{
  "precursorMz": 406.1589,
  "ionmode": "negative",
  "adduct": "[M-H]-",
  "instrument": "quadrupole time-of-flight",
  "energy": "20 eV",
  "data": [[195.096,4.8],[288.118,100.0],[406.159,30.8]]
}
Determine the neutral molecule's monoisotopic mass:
407.1667
Elemental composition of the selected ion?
C23H24N3O2S-
Assigned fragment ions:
288.118 C15H18N3OS-
Suggest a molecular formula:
C23H25N3O2S
Ring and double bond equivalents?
13
Predicted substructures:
amide; benzene ring; piperidine; thiophene
Top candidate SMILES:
O=C(NC1CCCN(C(=O)Cc2ccccc2)C1)c1cccn1Cc1cccs1
